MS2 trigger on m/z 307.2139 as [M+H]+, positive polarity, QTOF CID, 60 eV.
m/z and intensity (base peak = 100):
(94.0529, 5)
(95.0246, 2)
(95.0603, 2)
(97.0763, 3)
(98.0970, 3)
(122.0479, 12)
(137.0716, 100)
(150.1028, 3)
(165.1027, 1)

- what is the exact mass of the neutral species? 306.2056
- What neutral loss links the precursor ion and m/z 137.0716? C9H18N2O
- Which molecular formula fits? C16H26N4O2
- What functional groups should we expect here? amide; pyrazole
- What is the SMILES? CCn1nc(C(C)C)cc1C(=O)N(C)C1(C(N)=O)CCCC1
